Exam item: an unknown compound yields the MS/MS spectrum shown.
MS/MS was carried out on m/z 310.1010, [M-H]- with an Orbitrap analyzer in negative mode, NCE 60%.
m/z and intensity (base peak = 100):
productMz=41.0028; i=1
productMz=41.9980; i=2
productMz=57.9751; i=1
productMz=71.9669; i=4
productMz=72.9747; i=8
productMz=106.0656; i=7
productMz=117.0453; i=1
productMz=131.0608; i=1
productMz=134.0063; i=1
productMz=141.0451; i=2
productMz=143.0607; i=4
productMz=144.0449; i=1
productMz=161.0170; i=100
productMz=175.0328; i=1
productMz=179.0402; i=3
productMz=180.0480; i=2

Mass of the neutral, [M-H]- basis: 310.1010 + 1.0073 = 311.1083 Da
23 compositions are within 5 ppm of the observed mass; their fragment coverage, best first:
C17H17N3OS -3.1 ppm, 100%
C10H14FN9S +1.9 ppm, 85%
C11H16F3N3O4 -3.3 ppm, 81%
Under C17H17N3OS, m/z 72.9747 reads as C2HOS-; under C10H14FN9S it has no valid formula.
We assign C17H17N3OS, which fits the MS/MS peaks best (-3.1 ppm; RDBE = 11).
The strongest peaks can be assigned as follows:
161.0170 C8H5N2S-, loss of C9H11NO
106.0656 C7H8N-, loss of C10H8N2OS
72.9747 C2HOS-, loss of C15H15N3
71.9669 C2OS-, loss of C15H16N3
Cleavage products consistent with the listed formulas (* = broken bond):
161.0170 *SCc1nc2ccccc2[nH]1
106.0656 *Nc1ccc(C)cc1
72.9747 *SCC(*)=O
71.9669 *SCC(*)=O
Match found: C17H17N3OS / Cc1ccc(NC(=O)CSCc2nc3ccccc3[nH]2)cc1
